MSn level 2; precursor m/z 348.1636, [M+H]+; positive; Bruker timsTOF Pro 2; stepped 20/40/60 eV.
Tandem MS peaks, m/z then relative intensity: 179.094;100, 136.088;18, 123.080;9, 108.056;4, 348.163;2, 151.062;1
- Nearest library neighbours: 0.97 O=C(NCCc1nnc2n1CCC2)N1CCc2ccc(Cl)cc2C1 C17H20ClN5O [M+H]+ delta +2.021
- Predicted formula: C17H19F2N5O
- What's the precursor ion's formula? C17H20F2N5O+
- Major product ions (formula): 179.094 C8H11N4O+; 108.056 C5H6N3+
- Moieties: urea, benzene ring, aryl fluoride
- What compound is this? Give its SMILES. O=C(NCCc1nnc2n1CCC2)N1CCc2c(F)cc(F)cc2C1
